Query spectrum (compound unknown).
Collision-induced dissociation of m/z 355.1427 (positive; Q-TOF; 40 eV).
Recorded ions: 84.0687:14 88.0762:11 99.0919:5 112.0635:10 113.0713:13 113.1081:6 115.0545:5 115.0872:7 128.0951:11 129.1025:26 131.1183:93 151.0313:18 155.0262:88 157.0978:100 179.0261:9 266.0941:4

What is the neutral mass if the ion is [M+H]+? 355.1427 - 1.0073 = 354.1354 Da.
77 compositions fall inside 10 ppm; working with C17H23ClN2O4 (+2.2 ppm; RDBE 7).
Taking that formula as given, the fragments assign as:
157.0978 C7H13N2O2+, loss of C10H11ClO2
155.0262 C8H8ClO+, loss of C9H16N2O3
151.0313 C9H8Cl+, loss of C8H16N2O4
131.1183 C6H15N2O+, loss of C11H9ClO3
129.1025 C6H13N2O+, loss of C11H11ClO3
128.0951 C6H12N2O+, loss of C11H12ClO3
113.0713 C5H9N2O+, loss of C12H15ClO3
88.0762 C4H10NO+, loss of C13H14ClNO3
84.0687 C4H8N2+, loss of C13H16ClO4
So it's CC(CC(=O)N1CCN(CCO)CC1)(C(=O)O)c1ccc(Cl)cc1, which fits C17H23ClN2O4.
